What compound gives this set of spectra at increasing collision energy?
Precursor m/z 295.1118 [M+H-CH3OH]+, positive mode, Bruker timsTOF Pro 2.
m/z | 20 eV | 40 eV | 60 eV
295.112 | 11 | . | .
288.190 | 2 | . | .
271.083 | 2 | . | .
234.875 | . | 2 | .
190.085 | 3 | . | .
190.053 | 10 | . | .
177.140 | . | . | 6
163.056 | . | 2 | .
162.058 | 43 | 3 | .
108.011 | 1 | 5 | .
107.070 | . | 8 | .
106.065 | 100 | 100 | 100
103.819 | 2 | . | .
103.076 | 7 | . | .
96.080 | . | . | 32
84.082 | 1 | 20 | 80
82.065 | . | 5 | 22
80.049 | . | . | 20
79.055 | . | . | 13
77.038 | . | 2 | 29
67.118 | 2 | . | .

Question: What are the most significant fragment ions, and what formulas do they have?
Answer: 162.058 C6H12NO2S+, 106.065 C7H8N+, 96.080 C6H10N+, 84.082 C5H10N+, 82.065 C5H8N+, 80.049 C5H6N+, 79.055 C6H7+, 77.038 C6H5+
Question: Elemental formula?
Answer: C15H22N2O4S
Question: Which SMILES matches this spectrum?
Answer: COCc1ccc(NC(=O)C2CCN(S(C)(=O)=O)CC2)cc1
